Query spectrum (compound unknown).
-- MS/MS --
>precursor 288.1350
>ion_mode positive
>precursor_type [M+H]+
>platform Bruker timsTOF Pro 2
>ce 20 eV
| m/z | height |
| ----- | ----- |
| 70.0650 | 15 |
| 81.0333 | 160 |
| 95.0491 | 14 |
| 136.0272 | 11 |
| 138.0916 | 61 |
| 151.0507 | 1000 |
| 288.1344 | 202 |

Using [M+H]+, the arithmetic 288.1350 - 1.0073 gives 287.1277 Da for M.
Searched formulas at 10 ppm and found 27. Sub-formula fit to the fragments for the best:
C8H17N9OS +0.2 ppm, 100%
C12H18FN3O4 -1.4 ppm, 100%
C15H17N3O3 +2.5 ppm, 100%
C13H22NO4P -3.2 ppm, 100%
Coverage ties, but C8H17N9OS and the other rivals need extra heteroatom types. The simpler C15H17N3O3 is right (+2.5 ppm; RDBE 9).
Assigned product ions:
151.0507 C7H7N2O2+, loss of C8H11NO
138.0916 C8H12NO+, loss of C7H6N2O2
81.0333 C5H5O+, loss of C10H13N3O2
Structure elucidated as COc1ncccc1NC(=O)N(Cc1ccco1)C1CC1; its formula is C15H17N3O3.
